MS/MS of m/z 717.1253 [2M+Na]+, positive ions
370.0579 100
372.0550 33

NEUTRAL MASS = 347.0673
FORMULA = C16H14ClN3O4
PRECURSOR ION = C32H28Cl2N6NaO8+
INSTRUMENT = Bruker timsTOF Pro 2
COLLISION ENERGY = 20 eV
CCS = 252.0
